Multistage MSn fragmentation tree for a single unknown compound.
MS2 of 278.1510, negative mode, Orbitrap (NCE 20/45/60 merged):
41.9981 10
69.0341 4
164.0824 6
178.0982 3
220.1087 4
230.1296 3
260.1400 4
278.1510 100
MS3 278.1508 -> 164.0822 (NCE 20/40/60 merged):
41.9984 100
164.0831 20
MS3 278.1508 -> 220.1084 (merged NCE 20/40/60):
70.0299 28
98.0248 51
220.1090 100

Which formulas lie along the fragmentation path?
C14H20N3O3- -(C6H10O2)-> C8H10N3O-
C14H20N3O3- -(C3H6O)-> C11H14N3O2-
1. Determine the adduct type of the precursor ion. [M-H]-
2. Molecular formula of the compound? C14H21N3O3
3. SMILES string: CN(C)c1ccc(C(=O)NCC2(O)CCOCC2)cn1
